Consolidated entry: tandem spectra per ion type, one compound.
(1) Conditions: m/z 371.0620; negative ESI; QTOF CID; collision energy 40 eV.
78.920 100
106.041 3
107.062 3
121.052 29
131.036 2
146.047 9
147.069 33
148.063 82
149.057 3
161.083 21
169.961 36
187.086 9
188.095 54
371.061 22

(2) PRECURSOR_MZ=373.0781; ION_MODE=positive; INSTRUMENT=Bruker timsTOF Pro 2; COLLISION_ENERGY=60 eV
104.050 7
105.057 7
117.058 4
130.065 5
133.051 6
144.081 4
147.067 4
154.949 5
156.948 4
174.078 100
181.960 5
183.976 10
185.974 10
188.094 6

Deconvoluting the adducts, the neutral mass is 372.0693 from 371.0620 as [M-H]-, 372.0708 from 373.0781 as [M+H]+.
Q: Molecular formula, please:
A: C16H17BrN6
Q: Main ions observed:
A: from the [M+H]+ precursor, 183.976 C7H7BrN+; 174.078 C8H8N5+; 133.051 C6H5N4+; 105.057 C7H7N+; 104.050 C7H6N+
Q: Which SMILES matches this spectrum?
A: Cn1ncc2c(NC3CCN(c4ccccc4Br)C3)ncnc21
Q: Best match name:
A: 1-(2-bromophenyl)-N-{1-methyl-1H-pyrazolo[3,4-d]pyrimidin-4-yl}pyrrolidin-3-amine
